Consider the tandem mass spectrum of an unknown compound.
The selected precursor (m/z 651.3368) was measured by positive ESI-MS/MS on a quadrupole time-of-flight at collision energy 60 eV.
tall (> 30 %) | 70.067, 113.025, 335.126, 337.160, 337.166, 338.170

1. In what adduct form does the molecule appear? [2M+Na]+
2. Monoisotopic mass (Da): 314.1743
3. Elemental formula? C17H22N4O2
4. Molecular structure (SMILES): C1(C)(CNC(=O)c2cnn(-c3ccccc3)n2)CCCCC1O
5. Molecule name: N-[(2-hydroxy-1-methylcyclohexyl)methyl]-2-phenyl-2H-1,2,3-triazole-4-carboxamide
